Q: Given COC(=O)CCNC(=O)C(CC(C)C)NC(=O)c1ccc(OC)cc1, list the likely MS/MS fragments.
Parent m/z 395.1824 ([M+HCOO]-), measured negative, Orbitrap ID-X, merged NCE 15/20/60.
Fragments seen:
          mz       I(rel)
    263.1385          100
     44.9977           31
    349.1748           23
     41.9979           12
    188.0338            3
    162.0547            3
    231.0883            2
